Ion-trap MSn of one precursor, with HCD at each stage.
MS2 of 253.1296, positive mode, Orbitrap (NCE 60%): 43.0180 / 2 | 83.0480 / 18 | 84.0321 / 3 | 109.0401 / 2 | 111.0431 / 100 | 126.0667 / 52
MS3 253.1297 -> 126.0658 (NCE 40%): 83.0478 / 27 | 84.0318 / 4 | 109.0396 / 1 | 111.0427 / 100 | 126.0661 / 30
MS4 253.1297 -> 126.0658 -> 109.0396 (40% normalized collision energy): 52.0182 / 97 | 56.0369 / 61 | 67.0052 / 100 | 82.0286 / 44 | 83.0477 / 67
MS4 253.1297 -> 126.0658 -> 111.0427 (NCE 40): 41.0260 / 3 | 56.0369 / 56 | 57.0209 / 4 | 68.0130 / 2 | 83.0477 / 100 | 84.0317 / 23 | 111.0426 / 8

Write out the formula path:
C11H17N4O3+ -(C6H9NO2)-> C5H8N3O+ -(H3N)-> C5H5N2O+
C11H17N4O3+ -(C6H9NO2)-> C5H8N3O+ -(CH3)-> C4H5N3O+
Adduct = [M+H]+
Formula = C11H16N4O3
Smiles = COc1cncnc1NC(=O)NC1(C)CCOC1
